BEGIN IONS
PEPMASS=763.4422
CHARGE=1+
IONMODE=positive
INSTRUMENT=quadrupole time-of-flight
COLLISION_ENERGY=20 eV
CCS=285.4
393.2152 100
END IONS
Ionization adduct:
[2M+Na]+
neutral_monoisotopic_mass:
370.2256
MolecularFormula:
C22H30N2O3
Calculated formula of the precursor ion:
C44H60N4NaO6+
